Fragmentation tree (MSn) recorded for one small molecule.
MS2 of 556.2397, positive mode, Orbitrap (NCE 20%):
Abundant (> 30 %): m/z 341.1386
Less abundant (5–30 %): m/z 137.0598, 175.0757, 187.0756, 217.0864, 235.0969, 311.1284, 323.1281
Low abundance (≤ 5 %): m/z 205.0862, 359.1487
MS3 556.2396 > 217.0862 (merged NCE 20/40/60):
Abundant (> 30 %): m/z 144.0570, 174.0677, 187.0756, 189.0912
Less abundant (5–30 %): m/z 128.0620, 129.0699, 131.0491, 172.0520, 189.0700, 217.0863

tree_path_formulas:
C26H38NO12+ -(C13H25NO9)-> C13H13O3+
{"adduct": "[M+NH4]+", "formula": "C26H34O12", "smiles": "C(O)C1OC(Oc2ccc(C3c4cc(O)c(OC)cc4CC(O)(CO)C3CO)cc2OC)C(O)C(O)C1O", "name": "(+)-Cycloolivil glucoside"}
